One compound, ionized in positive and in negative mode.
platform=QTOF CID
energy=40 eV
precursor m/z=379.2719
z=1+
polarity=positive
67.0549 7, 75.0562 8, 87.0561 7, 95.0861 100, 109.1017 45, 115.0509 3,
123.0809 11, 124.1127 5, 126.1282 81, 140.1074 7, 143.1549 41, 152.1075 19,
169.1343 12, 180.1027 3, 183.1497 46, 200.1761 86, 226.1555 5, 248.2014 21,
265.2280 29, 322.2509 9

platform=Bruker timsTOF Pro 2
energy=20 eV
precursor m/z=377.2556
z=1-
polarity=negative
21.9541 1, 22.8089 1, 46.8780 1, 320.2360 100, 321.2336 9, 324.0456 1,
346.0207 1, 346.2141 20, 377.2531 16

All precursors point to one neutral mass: 378.2646 from 379.2719 as [M+H]+, 378.2629 from 377.2556 as [M-H]-.
- Candidate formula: C20H34N4O3
- Fragment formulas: from the [M+H]+ precursor, 200.1761 C10H22N3O+, 183.1497 C10H19N2O+, 126.1282 C8H16N+, 109.1017 C8H13+, 95.0861 C7H11+
- Which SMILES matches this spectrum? CNC(=O)NCC(=O)NCC1CCC(CNC(=O)C2CCC3CC3C2)CC1
